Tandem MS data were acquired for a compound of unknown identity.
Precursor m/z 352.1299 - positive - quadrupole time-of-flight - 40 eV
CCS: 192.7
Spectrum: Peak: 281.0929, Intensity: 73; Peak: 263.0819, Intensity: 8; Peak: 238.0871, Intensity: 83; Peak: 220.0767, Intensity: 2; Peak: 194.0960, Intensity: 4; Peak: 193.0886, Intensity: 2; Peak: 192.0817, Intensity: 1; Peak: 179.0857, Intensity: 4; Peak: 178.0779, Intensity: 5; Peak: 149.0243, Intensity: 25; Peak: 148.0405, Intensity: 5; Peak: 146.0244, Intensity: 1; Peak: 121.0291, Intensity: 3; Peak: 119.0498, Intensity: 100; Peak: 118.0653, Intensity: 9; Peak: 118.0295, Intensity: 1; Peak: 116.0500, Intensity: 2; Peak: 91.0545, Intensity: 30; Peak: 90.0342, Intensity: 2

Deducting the [M+H]+ adduct from the precursor gives 352.1299 - 1.0073 = 351.1226 Da.
Neutral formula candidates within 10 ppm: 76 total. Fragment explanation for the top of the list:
C12H17N9O2S +0.1 ppm, 100%
C19H17N3O4 +2.0 ppm, 100%
C14H18ClN7O2 +4.5 ppm, 100%
Rather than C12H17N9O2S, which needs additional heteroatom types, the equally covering C19H17N3O4 is selected (+2.0 ppm, RDBE 13).
Interpreting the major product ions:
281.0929 C16H13N2O3+, loss of C3H5NO
263.0819 C16H11N2O2+, loss of C3H7NO2
148.0405 C8H6NO2+, loss of C11H12N2O2
121.0291 C7H5O2+, loss of C12H13N3O2
119.0498 C8H7O+, loss of C11H11N3O3
91.0545 C7H7+, loss of C12H11N3O4
Parts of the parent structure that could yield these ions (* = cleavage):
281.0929 *OC(=O)c1ccc(-c2nnc(-c3ccccc3C)o2)cc1
263.0819 *C(=O)c1ccc(-c2nnc(-c3ccccc3C)o2)cc1
121.0291 *OC(=O)c1ccc(*)cc1
91.0545 *c1ccccc1C
The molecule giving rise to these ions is Cc1ccccc1-c1nnc(-c2ccc(C(=O)OC(C)C(N)=O)cc2)o1 (C19H17N3O4).
